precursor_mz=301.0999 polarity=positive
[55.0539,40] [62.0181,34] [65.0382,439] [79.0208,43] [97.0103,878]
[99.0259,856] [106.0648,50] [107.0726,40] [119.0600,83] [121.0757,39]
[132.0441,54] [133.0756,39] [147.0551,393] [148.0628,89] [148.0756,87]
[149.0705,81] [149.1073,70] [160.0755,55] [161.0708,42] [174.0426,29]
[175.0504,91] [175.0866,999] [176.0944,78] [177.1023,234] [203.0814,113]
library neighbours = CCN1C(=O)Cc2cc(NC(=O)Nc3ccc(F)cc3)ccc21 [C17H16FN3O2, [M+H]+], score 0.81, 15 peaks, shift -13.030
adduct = [M+H]+
formula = C16H16N2O2S
fragments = 177.1023 C10H13N2O+, 175.0866 C10H11N2O+, 147.0551 C8H7N2O+, 99.0259 C5H7S+, 97.0103 C5H5S+
smiles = CCN1C(=O)Cc2cc(NC(=O)Cc3cccs3)ccc21
instrument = Orbitrap ID-X
collision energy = NCE 60%
